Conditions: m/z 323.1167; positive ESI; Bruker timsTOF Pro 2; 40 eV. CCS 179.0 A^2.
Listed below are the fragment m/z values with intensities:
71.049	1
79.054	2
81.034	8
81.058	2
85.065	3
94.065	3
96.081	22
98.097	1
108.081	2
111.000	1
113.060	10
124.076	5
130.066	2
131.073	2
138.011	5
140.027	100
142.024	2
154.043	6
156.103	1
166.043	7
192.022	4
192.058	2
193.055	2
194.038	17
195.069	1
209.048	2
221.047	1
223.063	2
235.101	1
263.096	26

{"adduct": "[M+H]+", "formula": "C16H19ClN2O3", "smiles": "COC(=O)C(NC1CCN(c2cccc(Cl)c2)C1=O)C1CC1"}
